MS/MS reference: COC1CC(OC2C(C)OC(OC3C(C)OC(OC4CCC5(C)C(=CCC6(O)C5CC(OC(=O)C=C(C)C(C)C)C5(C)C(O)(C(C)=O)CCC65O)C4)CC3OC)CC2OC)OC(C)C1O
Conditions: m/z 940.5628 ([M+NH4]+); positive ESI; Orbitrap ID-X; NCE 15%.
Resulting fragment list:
>30%: [97.0644 / 145.0855]
5-30%: [95.0487 / 113.0593 / 239.1271 / 257.1379 / 306.1908 / 327.1951 / 345.2060 / 450.2691 / 455.2791]
<5%: [161.0805 / 162.1118 / 207.1016 / 289.1648 / 309.1842]
